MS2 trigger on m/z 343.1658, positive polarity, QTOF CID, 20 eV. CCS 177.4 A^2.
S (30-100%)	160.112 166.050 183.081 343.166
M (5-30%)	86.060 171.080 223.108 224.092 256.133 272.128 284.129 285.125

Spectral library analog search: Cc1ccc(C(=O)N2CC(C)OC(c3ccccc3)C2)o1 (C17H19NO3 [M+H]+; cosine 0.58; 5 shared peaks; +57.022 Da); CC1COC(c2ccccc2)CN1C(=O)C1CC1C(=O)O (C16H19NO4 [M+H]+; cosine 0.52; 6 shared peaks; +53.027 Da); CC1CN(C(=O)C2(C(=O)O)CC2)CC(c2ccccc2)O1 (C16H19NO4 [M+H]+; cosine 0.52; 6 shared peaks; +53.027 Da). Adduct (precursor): [M+H]+. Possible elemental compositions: C19H22N2O4 (+1.7 ppm), C12H19FN8O3 (+6.2 ppm), C16H26N2O4S (-8.2 ppm); 55 CHNOPSFCl formulas within 10 ppm. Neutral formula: C19H22N2O4. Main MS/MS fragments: 285.125 C16H17N2O3+; 284.129 C17H18NO3+; 272.128 C16H18NO3+; 224.092 C11H14NO4+; 223.108 C11H15N2O3+; 166.050 C8H8NO3+; 160.112 C11H14N+; 86.060 C4H8NO+. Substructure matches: amide, benzene ring, morpholine, furan. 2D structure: CC(=O)NCc1ccc(C(=O)N2CC(c3ccccc3)OCC2C)o1.
